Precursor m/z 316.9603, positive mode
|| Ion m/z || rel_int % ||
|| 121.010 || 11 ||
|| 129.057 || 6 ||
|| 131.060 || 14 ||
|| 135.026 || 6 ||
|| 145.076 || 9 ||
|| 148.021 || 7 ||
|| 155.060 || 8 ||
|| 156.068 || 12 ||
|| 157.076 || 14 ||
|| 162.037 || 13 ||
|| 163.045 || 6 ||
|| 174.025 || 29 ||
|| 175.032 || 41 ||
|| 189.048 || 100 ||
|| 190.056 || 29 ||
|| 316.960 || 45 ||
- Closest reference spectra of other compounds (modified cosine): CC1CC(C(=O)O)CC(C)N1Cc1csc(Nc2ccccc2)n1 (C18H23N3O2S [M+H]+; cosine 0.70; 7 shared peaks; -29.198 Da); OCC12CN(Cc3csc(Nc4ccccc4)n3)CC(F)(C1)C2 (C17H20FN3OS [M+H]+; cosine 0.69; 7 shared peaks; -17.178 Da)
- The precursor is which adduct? [M+H]+
- Formula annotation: C10H9IN2S
- Any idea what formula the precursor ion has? C10H10IN2S+
- Substructures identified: thiophene, pyrimidine
- SMILES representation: Cc1sc(C)c(-c2ccncn2)c1I
- Instrument: Orbitrap ID-X, MSn scans merged into one pseudo-MS2
- Energy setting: NCE 20/40/45/60 merged
